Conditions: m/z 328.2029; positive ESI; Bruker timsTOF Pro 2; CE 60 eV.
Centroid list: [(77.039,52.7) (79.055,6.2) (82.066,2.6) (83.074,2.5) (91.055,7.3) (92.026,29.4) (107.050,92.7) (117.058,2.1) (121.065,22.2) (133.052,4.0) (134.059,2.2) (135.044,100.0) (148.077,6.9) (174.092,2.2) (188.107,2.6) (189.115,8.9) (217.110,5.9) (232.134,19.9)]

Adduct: [M+H]+
Formula: C19H25N3O2
Smiles: COc1cccc(C(=O)N2CCCCC2Cn2nc(C)cc2C)c1
